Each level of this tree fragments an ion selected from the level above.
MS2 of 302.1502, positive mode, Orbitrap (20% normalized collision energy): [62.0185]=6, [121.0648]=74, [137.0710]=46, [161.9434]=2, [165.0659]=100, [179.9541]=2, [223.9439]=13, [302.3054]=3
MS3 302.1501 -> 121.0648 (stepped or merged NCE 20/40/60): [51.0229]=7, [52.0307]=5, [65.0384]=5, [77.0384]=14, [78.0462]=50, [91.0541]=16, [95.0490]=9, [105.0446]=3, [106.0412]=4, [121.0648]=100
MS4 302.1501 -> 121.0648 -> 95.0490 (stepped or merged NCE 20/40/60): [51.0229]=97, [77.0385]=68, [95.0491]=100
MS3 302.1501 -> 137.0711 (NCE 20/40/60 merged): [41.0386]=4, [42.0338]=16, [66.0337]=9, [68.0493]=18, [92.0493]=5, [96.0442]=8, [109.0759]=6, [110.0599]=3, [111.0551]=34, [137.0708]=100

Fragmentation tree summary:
C16H20N3O3+ -(C8H11N3O2)-> C8H9O+ -(C2H2)-> C6H7O+
C16H20N3O3+ -(C9H11NO2)-> C7H9N2O+
Adduct: [M+H]+
Formula: C16H19N3O3
Smiles: COc1ccc(CNC(=O)C(C)n2nc(C)ccc2=O)cc1
